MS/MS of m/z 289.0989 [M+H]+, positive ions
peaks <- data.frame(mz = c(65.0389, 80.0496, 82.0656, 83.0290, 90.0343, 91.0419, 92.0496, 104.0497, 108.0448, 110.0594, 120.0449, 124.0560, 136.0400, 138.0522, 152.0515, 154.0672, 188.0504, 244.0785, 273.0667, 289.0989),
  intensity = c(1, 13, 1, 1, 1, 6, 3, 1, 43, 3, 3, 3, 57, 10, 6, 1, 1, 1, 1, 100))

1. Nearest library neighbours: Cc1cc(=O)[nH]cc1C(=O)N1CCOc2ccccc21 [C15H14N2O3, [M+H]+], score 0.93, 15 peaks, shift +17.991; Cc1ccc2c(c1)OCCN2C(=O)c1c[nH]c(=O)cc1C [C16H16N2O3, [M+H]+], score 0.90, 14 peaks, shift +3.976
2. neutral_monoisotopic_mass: 288.0910
3. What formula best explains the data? C15H13FN2O3
4. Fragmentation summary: 108.0448 C6H6NO+, 91.0419 C6H5N+, 80.0496 C5H6N+
5. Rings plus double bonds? 10
6. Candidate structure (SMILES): Cc1cc(=O)[nH]cc1C(=O)N1CCOc2cc(F)ccc21
7. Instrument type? Bruker timsTOF Pro 2
8. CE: stepped 20/40/60 eV
9. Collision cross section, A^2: 164.7
